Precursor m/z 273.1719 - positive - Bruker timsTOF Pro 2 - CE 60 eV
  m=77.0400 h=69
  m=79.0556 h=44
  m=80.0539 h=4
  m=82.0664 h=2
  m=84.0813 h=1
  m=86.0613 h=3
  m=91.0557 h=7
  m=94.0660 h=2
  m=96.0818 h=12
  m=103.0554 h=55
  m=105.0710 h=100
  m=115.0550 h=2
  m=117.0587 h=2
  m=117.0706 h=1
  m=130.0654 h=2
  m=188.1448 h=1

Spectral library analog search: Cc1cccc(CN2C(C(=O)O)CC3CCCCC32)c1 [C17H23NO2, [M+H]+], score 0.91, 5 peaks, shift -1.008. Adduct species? [M+H]+. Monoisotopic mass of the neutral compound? 272.1637. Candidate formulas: C15H20N4O (+3.4 ppm), C9H22F2N4O3 (-5.0 ppm), C14H24O5 (+8.3 ppm); 11 CHNOPSFCl formulas within 10 ppm. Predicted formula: C15H20N4O. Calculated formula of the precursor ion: C15H21N4O+. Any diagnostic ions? 91.0557 = benzyl/tropylium, 77.0400 = phenyl. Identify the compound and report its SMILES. c1cnnn1CC1(O)CCN(CCc2ccccc2)C1.
